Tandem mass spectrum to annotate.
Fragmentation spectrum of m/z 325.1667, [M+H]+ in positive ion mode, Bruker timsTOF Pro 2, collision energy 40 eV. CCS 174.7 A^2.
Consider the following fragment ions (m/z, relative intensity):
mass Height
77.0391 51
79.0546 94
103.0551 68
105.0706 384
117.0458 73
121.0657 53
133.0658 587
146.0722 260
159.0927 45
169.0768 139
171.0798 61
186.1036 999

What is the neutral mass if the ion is [M+H]+? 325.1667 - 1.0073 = 324.1594 Da.
10 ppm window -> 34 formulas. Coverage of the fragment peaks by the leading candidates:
C15H21FN4O3 -1.1 ppm, 95%
C18H20N4O2 +2.5 ppm, 100%
C13H21ClN8 +5.1 ppm, 95%
C11H17FN10O +7.2 ppm, 100%
C15H24N4O2S -7.9 ppm, 100%
Equal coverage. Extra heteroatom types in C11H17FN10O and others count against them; C18H20N4O2 stands (+2.5 ppm, RDBE 11).
Candidate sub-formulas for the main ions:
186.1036 C11H12N3+, loss of C7H9NO2
169.0768 C11H9N2+, loss of C7H12N2O2
146.0722 C8H8N3+, loss of C10H13NO2
133.0658 C9H9O+, loss of C9H12N4O
105.0706 C8H9+, loss of C10H12N4O2
The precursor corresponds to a C18H20N4O2 species with structure CC(=O)NCc1ccc(C2CCCN2c2nccc(C)c2C#N)o1.
